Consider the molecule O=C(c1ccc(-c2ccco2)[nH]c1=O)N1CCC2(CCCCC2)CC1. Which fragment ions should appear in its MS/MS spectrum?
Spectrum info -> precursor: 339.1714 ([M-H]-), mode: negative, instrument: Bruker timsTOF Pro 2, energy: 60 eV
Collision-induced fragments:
102.035 41
114.035 31
130.030 34
131.037 22
132.045 16
142.032 3
157.052 3
158.025 100
159.034 3
160.040 7
186.019 9
Ion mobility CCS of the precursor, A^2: 192.0
